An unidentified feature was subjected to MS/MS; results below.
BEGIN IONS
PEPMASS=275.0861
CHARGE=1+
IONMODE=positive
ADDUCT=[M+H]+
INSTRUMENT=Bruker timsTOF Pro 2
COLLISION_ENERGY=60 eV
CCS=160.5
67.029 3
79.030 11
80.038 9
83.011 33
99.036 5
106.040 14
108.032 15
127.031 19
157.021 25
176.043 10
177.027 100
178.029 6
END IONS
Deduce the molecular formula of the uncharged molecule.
C9H9F3N6O
What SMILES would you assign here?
n1(CC(F)(F)F)ccc(C(=O)NCc2c[nH]nn2)n1
Which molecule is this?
N-[(1H-1,2,3-triazol-4-yl)methyl]-1-(2,2,2-trifluoroethyl)-1H-pyrazole-3-carboxamide
